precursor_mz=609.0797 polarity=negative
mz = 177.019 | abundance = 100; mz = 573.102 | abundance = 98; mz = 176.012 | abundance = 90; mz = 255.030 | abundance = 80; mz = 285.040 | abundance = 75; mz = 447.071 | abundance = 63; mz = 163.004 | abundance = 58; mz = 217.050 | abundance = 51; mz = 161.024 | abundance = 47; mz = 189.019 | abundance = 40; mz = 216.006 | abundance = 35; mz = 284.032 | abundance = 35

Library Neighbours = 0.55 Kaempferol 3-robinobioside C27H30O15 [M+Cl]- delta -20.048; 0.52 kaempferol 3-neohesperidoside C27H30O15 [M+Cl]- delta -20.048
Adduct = [M+Cl]-
Candidate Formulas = C24H24Cl2F4N6S (+1.2 ppm), C22H23F5O12 (-1.2 ppm), C30H22O12 (-1.4 ppm), C17H20FN10O10P (+3.0 ppm), C20H31ClF4O8S2 (+3.1 ppm); 439 CHNOPSFCl formulas within 5 ppm
Formula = C30H22O12
Class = 2-arylbenzofuran flavonoids
Groups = lactone; phenol; alcohol; benzene ring
Smiles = O=C1Oc2cc(O)c3c(c2C12c1c(O)cc(O)cc1OC2c1ccc(O)c(O)c1)OC(c1ccc(O)c(O)c1)C(O)C3
Main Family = Pinaceae
Instrument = Orbitrap ID-X
Collision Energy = stepped or merged NCE 15/20/60
